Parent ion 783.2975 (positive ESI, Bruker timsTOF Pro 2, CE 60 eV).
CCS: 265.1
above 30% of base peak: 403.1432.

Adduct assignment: [2M+Na]+
Monoisotopic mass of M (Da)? 380.1536
Chemical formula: C22H21FN2O3
